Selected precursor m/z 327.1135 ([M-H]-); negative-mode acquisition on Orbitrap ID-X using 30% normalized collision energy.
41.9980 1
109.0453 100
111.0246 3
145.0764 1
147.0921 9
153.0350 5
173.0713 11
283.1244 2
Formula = C18H17FN2O3
Fragments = 173.0713 C10H9N2O-, 147.0921 C9H11N2-, 109.0453 C7H6F-
Groups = carboxylic acid, amide, benzene ring, pyridine, aryl fluoride
Smiles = O=C(Cc1ccc(F)cc1)NCc1ccc(C(=O)O)c(C2CC2)n1
